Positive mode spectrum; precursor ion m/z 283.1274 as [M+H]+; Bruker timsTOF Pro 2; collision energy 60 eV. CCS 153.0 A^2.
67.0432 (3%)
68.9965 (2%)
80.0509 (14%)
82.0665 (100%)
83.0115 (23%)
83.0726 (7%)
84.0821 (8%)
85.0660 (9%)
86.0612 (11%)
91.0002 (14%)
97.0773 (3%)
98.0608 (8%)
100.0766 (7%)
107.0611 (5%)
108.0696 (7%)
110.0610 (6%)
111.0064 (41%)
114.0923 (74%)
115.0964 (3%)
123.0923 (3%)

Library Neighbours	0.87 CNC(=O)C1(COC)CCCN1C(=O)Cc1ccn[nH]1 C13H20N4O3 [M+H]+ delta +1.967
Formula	C11H17F3N2O3
Fragments	114.0923 C6H12NO+; 111.0064 C3H2F3O+; 98.0608 C5H8NO+; 91.0002 C3HF2O+; 86.0612 C4H8NO+; 85.0660 C5H9O+; 83.0115 C2H2F3+; 82.0665 C5H8N+
Smiles	CNC(=O)C1(COC)CCCN1C(=O)CC(F)(F)F
Name	2-(methoxymethyl)-N-methyl-1-(3,3,3-trifluoropropanoyl)pyrrolidine-2-carboxamide
